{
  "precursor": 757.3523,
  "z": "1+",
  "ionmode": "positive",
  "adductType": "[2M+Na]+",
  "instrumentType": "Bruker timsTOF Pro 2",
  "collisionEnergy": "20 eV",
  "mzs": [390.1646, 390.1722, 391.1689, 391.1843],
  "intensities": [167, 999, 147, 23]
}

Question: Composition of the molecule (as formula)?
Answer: C20H22FN5O
